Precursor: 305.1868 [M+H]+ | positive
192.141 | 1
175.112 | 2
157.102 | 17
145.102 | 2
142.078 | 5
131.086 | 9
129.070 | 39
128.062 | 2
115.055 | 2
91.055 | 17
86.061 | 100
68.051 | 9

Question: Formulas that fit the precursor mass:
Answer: C10H24N8OS (+0.5 ppm), C17H24N2O3 (+2.7 ppm), C12H24F4N2O2 (+7.0 ppm); 16 CHNOPSFCl formulas within 10 ppm
Question: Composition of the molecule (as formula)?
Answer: C17H24N2O3
Question: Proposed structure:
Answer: O=C(NCC1(c2ccccc2)CCOCC1)C1CC(O)CN1
Question: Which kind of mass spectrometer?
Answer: Bruker timsTOF Pro 2
Question: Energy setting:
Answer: 40 eV
Question: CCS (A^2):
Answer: 173.4
